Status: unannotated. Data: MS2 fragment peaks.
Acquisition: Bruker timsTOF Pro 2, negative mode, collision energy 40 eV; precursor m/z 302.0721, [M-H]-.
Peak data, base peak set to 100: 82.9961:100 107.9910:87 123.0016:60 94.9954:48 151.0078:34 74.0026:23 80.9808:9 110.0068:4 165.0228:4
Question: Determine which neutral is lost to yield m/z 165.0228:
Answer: C7H7NO2
Question: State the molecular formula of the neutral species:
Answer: C13H13N5O2S
Question: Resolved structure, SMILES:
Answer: CC(NC(=O)Cn1nnc(-c2cccs2)n1)c1ccco1
Question: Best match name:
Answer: N-[1-(furan-2-yl)ethyl]-2-[5-(thiophen-2-yl)-2H-1,2,3,4-tetrazol-2-yl]acetamide
